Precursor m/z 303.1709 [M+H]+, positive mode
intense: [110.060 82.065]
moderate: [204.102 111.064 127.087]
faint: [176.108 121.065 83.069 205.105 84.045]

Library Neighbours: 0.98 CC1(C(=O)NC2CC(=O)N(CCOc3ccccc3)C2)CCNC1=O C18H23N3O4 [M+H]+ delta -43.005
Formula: C17H22N2O3
Fragments: 204.102 C12H14NO2+; 176.108 C11H14NO+; 127.087 C6H11N2O+; 110.060 C6H8NO+; 82.065 C5H8N+
Smiles: O=C(NC1CC(=O)N(CCOc2ccccc2)C1)C1CCC1
Name: N-[5-oxo-1-(2-phenoxyethyl)pyrrolidin-3-yl]cyclobutanecarboxamide
Instrument: Bruker timsTOF Pro 2
Collision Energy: 40 eV
Ccs: 172.7
